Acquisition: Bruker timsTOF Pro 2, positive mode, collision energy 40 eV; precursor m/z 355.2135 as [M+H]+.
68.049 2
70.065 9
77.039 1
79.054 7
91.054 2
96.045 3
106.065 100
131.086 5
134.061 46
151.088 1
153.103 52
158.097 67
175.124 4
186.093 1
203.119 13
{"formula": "C20H26N4O2", "fragments": "158.097 C11H12N+, 153.103 C8H13N2O+, 106.065 C7H8N+", "diagnostic_ions": "91.054 = benzyl/tropylium, 70.065 = pyrrolinium (proline/pyrrolidine immonium)", "smiles": "CN(C)Cc1cc(OC2CCN(C(C(N)=O)c3ccccc3)C2)ccn1", "name": "2-[3-({2-[(dimethylamino)methyl]pyridin-4-yl}oxy)pyrrolidin-1-yl]-2-phenylacetamide"}
